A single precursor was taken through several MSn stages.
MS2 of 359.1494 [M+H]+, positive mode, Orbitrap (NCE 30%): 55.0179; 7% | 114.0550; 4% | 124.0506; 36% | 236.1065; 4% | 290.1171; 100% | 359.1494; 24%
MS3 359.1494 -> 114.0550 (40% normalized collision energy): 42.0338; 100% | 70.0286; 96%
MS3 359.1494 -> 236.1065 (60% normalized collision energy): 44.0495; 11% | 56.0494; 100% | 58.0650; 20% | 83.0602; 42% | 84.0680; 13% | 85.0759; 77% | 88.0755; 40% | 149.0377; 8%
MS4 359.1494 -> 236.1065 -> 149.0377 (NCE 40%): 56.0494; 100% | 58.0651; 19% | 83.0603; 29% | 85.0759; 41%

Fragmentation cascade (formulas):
C13H23N6O4S+ -(C5H5N3O)-> C8H18N3O3S+ -(C4H9NO)-> C4H9N2O2S+
FORMULA: C13H22N6O4S
SMILES: O=C(CCn1cncn1)N1CCN(S(=O)(=O)N2CCOCC2)CC1
